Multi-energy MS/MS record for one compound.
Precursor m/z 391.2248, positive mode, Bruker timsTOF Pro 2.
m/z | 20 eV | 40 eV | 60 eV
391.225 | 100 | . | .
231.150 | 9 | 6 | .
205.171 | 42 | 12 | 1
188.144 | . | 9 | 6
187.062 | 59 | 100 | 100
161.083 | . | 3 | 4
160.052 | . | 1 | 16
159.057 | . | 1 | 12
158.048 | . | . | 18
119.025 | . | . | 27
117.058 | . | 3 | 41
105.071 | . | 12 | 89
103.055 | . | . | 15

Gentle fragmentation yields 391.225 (C22H27N6O+) as the main ion, while stronger fragmentation makes 187.062 (C9H7N4O+) the main ion.
1. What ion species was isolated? [M+H]+
2. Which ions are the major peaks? 205.171 C13H21N2+; 187.062 C9H7N4O+; 160.052 C8H6N3O+; 159.057 C9H7N2O+; 119.025 C6H3N2O+; 117.058 C8H7N+; 105.071 C8H9+; 103.055 C8H7+
3. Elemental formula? C22H26N6O
4. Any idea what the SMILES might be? O=C(NCC1CCN(CCc2ccccc2)C1)Nc1ccc(-n2cccn2)nc1
